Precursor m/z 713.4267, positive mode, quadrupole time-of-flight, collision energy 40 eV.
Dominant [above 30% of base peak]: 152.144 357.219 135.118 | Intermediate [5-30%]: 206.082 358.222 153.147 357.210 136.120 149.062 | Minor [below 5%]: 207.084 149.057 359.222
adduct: [2M+H]+
neutral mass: 356.2100
precursor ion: C42H57N4O6+
fragments: 357.219 C21H29N2O3+, 152.144 C10H18N+, 135.118 C10H15+
formula: C21H28N2O3
rdbe: 9
groups: amide; benzene ring
smiles: CCOc1ccc(C(=O)NCC(=O)NC23CC4CC(CC(C4)C2)C3)cc1
